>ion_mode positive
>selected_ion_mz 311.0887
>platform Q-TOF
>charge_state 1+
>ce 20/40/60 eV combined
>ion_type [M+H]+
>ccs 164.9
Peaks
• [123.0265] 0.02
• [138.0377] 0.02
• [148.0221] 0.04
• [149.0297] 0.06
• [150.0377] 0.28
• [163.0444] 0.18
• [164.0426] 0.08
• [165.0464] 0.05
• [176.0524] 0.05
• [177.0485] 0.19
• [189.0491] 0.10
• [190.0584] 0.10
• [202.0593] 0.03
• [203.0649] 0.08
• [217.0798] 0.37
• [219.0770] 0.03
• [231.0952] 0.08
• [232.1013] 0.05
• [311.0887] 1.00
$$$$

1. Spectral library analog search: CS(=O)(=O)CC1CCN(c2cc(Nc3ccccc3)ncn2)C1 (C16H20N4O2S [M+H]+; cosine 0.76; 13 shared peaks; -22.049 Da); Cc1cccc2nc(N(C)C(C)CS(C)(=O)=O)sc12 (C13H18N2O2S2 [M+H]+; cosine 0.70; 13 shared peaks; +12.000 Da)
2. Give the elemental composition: C14H18N2O2S2
3. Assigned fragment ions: 217.0798 C12H13N2S+, 177.0485 C9H9N2S+, 150.0377 C8H8NS+
4. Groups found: sulfone; benzene ring; pyrrolidine; thiazole
5. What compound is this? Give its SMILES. Cc1cccc2nc(N3CCCC3CS(C)(=O)=O)sc12
